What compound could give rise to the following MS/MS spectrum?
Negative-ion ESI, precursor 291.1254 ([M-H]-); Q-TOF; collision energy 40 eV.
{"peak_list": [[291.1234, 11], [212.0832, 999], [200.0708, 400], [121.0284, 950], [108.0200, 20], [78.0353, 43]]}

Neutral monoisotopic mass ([M-H]-): 291.1254 + 1.0073 = 292.1327 Da
24 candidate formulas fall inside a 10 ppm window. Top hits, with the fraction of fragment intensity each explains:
C9H18ClFN8 -0.1 ppm, 100%
C17H16N4O +0.9 ppm, 100%
C14H17FN4O2 -3.0 ppm, 100%
C12H16F4N4 +5.4 ppm, 100%
C10H13FN10 +6.2 ppm, 100%
No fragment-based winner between C17H16N4O and C12H16F4N4; C17H16N4O is assigned (+0.9 ppm, RDBE 12).
Fragment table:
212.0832 C12H10N3O-, loss of C5H5N
200.0708 C10H8N4O-, loss of C7H7
121.0284 C5H3N3O-, loss of C12H12N
78.0353 C5H4N-, loss of C12H11N3O
For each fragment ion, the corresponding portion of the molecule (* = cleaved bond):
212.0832 *C(=O)Nc1cc(CCc2ccccc2)n[nH]1
200.0708 *Cc1cc(NC(=O)c2cccnc2)[nH]n1
121.0284 *Cc1cc(NC(*)=O)[nH]n1
78.0353 *c1cccnc1
So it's O=C(Nc1cc(CCc2ccccc2)n[nH]1)c1cccnc1, which fits C17H16N4O.
